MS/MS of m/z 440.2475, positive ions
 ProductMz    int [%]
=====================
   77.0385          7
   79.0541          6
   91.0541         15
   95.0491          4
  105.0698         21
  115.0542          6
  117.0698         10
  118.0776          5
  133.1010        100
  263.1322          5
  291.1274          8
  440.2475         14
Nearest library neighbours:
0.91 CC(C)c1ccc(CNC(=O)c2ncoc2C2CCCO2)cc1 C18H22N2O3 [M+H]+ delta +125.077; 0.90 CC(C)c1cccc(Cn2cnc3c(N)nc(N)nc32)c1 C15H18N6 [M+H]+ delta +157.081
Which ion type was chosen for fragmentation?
[M+H]+
Candidate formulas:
C16H37N7O3S2 (+0.7 ppm), C24H33N5OS (-0.8 ppm), C17H35F5N3O2P (+3.5 ppm); 43 CHNOPSFCl formulas within 5 ppm
Best-fit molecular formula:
C24H33N5OS
Which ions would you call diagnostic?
91.0541 = benzyl/tropylium; 77.0385 = phenyl
Can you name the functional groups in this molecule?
amide, thioether, benzene ring, piperidine, pyrimidine
Putative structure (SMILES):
Cc1cc(C)c(CNC(=O)C2CCN(c3cnc(N4CCSCC4)nc3)CC2)c(C)c1
Name:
1-[2-(THIOMORPHOLIN-4-YL)PYRIMIDIN-5-YL]-N-[(2,4,6-TRIMETHYLPHENYL)METHYL]PIPERIDINE-4-CARBOXAMIDE
Which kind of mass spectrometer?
Orbitrap ID-X, MSn scans merged into one pseudo-MS2
Which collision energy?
stepped or merged NCE 20/40/45/60
